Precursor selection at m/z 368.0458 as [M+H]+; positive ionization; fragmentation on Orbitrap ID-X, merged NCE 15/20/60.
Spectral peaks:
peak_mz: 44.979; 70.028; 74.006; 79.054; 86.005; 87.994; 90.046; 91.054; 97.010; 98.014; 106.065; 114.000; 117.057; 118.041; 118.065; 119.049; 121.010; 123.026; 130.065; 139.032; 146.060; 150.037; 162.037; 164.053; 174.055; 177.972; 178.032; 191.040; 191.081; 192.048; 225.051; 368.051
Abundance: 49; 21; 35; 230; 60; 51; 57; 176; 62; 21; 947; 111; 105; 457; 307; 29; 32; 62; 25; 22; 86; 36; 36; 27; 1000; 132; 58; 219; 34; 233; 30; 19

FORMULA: C15H14ClN3O4S
NAME: cefaclor
SMILES: NC(C(=O)NC1C(=O)N2C(C(=O)O)=C(Cl)CSC12)c1ccccc1
